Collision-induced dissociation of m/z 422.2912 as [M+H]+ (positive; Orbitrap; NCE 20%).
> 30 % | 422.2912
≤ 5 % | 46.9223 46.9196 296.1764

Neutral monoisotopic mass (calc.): 421.2842
Which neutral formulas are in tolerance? C21H40FNO6 (-0.1 ppm), C25H35N5O (-0.6 ppm), C17H37ClFN9 (-1.2 ppm), C23H40N3O2P (-4.5 ppm), C19H40ClN5O3 (+4.6 ppm); 14 CHNOPSFCl formulas within 5 ppm
Q: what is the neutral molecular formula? C25H35N5O
Structure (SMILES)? Cc1nnc(N2CCC(OCC#CCN3CCN(C(C)C)CC3)CC2)c2ccccc12
